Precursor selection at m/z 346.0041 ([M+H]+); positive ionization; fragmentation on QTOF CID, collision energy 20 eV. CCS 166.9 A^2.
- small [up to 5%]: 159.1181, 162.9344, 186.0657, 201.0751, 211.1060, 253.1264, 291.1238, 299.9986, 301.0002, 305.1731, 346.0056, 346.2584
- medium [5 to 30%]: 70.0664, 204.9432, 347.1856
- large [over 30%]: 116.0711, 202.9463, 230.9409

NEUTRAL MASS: 344.9960
FORMULA: C11H12BrN3O5
PRECURSOR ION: C11H13BrN3O5+
DIAGNOSTIC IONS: 70.0664 = pyrrolinium (proline/pyrrolidine immonium)
RDBE: 7
SMILES: O=C(O)C1CCCN1C(=O)Cn1cc(Br)c(=O)[nH]c1=O
